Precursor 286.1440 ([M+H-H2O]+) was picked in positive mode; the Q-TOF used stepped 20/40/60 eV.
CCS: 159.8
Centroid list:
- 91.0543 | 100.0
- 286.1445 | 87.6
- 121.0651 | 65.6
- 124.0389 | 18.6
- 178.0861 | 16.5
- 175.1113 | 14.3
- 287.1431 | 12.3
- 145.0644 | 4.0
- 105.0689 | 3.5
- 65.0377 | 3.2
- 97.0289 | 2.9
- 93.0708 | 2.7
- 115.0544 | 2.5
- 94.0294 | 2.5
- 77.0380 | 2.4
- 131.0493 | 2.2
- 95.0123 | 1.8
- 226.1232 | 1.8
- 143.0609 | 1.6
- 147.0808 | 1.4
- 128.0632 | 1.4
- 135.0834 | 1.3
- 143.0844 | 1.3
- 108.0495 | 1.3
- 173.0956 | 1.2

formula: C17H21NO4
groups: carboxylic acid, amide, methoxy, benzene ring, pyrrolidine
smiles: COc1ccccc1CC1CCCN1C(=O)C1CC1C(=O)O
